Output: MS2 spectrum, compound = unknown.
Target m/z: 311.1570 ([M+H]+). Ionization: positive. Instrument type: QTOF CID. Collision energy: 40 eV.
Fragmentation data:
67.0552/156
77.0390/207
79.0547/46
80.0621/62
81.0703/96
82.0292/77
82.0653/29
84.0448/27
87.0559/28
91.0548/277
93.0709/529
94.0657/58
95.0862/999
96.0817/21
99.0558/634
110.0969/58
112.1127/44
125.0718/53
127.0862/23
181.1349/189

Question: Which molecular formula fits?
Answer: C16H20F2N2O2
Question: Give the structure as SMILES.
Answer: c1(F)ccc(OCCNC(=O)N2CC(CC3CC3)C2)c(F)c1
Question: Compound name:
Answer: 3-(cyclopropylmethyl)-N-[2-(2,4-difluorophenoxy)ethyl]azetidine-1-carboxamide
